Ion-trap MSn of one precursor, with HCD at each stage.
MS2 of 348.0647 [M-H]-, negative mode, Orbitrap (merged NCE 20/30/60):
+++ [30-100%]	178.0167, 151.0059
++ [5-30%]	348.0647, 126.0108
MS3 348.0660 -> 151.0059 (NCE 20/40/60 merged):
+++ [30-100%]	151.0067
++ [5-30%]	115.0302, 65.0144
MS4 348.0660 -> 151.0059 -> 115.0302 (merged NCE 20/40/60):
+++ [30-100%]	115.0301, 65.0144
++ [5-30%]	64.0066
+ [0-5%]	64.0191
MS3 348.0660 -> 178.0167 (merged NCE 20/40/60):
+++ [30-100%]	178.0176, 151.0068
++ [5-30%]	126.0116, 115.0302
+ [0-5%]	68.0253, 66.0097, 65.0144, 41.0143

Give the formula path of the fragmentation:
C18H11ClN5O- -(C10H6N2O)-> C8H5ClN3-
Formula: C18H12ClN5O. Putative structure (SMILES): O=C(Nc1cccc2ncccc12)c1ncn(-c2ccc(Cl)cc2)n1.
